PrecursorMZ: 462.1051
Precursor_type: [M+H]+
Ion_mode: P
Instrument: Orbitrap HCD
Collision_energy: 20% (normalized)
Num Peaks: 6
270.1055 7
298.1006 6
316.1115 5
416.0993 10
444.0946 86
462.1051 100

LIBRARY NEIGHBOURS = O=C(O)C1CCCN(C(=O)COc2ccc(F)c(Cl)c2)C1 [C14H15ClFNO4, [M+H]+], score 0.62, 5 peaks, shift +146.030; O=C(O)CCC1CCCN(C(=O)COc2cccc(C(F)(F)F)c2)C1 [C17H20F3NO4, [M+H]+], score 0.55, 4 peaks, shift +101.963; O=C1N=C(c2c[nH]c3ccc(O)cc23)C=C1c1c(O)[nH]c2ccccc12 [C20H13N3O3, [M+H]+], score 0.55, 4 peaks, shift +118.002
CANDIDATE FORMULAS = C22H21ClFN3O3S (+0.4 ppm), C15H29ClN3O5PS2 (+0.8 ppm), C13H17F5N7O4P (-4.7 ppm); 171 CHNOPSFCl formulas within 5 ppm
FORMULA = C22H21ClFN3O3S
PRECURSOR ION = C22H22ClFN3O3S+
CLASS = Benzenoids / Phenol ethers
GROUPS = carboxylic acid, benzene ring, pyridine, thiazole, aryl fluoride, aryl chloride
SMILES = O=C(O)C1(Cc2cccc(Nc3nccs3)n2)CCC(Oc2cccc(Cl)c2F)CC1
